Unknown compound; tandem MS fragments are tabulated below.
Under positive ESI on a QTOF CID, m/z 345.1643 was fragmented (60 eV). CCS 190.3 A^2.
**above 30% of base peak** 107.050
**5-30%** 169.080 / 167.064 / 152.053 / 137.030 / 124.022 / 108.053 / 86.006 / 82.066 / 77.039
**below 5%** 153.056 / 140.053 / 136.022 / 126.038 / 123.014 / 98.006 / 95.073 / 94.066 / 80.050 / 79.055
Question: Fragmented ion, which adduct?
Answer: [M+H]+
Question: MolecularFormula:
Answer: C19H24N2O2S
Question: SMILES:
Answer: CC(C)Oc1ccc(CC(=O)N2CCC(c3nccs3)CC2)cc1
Question: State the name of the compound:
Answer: 2-[4-(propan-2-yloxy)phenyl]-1-[4-(1,3-thiazol-2-yl)piperidin-1-yl]ethan-1-one
